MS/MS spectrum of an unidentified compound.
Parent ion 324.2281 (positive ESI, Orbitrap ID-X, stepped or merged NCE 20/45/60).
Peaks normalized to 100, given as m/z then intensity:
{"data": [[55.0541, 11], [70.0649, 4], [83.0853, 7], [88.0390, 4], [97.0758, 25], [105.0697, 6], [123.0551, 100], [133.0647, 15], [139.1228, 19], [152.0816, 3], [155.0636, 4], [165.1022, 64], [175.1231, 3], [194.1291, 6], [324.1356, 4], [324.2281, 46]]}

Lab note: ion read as [M+H]+, so M = 324.2281 - 1.0073 = 323.2208 Da.
Formula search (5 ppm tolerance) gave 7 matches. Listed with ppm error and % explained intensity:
C17H29N3O3 -0.2 ppm, 99%
C15H31F2N3S +0.5 ppm, 24%
C10H29N9OS -2.3 ppm, 24%
C11H30N7O2P +3.0 ppm, 26%
C10H26FN9O2 +4.6 ppm, 27%
C17H29N3O3 is favoured by the fragmentation data (-0.2 ppm; RDBE 5).
Product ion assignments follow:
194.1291 C10H16N3O+, loss of C7H14O2
165.1022 C9H13N2O+, loss of C8H17NO2
152.0816 C7H10N3O+, loss of C10H20O2
139.1228 C8H15N2+, loss of C9H15NO3
123.0551 C6H7N2O+, loss of C11H23NO2
97.0758 C5H9N2+, loss of C12H21NO3
83.0853 C6H11+, loss of C11H19N3O3
55.0541 C4H7+, loss of C13H23N3O3
Putative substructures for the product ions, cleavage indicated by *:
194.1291 *CNC(=O)c1c(C)nn(CCC)c1C
165.1022 *C(=O)c1c(C)nn(CCC)c1C
139.1228 *c1c(C)nn(CCC)c1C
123.0551 *C(=O)c1c(C)nn(*)c1C
The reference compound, CCCn1nc(C)c(C(=O)NCC(CC)(CC)C(=O)OC)c1C, has the formula C17H29N3O3.
